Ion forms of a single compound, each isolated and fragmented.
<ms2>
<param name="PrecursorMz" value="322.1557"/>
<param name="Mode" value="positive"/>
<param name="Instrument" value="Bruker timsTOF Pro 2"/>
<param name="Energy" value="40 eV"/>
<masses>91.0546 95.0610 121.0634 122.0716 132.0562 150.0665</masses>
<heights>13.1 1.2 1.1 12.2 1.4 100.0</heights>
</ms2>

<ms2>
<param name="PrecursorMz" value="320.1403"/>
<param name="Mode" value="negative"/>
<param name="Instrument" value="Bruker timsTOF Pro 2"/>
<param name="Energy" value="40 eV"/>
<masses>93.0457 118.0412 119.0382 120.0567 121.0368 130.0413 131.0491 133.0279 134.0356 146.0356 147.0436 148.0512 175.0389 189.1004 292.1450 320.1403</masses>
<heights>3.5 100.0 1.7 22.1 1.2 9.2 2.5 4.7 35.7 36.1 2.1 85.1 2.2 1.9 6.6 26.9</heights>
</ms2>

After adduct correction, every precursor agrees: 321.1484 from 322.1557 as [M+H]+; 321.1476 from 320.1403 as [M-H]-.
Composition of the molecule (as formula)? C19H19N3O2. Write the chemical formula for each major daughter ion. from the [M-H]- precursor, 148.0512 C7H6N3O-; 146.0356 C7H4N3O-; 134.0356 C6H4N3O-; 120.0567 C6H6N3-; 118.0412 C6H4N3-. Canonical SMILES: O=C1CN(C(=O)CC2CC2Cc2ccccc2)c2ccncc2N1.
